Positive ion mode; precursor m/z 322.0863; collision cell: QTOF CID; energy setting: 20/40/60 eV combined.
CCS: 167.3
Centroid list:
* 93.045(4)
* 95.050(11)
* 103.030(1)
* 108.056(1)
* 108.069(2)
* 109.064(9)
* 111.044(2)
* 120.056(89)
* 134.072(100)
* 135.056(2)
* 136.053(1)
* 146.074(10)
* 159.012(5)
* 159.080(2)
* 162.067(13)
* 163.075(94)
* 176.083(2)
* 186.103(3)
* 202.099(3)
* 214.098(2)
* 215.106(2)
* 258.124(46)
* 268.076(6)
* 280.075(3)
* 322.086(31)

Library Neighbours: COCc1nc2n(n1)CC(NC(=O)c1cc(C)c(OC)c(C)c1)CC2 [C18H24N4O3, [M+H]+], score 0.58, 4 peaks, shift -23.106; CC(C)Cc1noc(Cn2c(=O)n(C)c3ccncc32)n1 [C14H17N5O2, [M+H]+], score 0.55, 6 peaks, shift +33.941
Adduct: [M+H]+
Formula: C14H15N3O4S
Fragments: 162.067 C8H8N3O+, 134.072 C7H8N3+, 120.056 C6H6N3+
Smiles: Cc1cc(S(=O)(=O)N2CCC(=O)Nc3cccnc32)c(C)o1
